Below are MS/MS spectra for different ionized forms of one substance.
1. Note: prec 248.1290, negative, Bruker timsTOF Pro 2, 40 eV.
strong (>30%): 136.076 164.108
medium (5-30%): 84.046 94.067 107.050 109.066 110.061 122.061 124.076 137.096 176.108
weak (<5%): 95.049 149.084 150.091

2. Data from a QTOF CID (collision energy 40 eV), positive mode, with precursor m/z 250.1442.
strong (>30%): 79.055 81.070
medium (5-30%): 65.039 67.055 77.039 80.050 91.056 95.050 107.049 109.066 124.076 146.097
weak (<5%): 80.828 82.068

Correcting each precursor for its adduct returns 249.1363 from 248.1290 as [M-H]-; 249.1369 from 250.1442 as [M+H]+.
1. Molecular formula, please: C14H19NO3
2. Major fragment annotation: from the [M+H]+ precursor, 107.049 C7H7O+, 81.070 C6H9+, 80.050 C5H6N+, 79.055 C6H7+, 77.039 C6H5+
3. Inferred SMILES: C=C1CC(C)(C(=O)NC2CC2C2CC2C(=O)O)C1
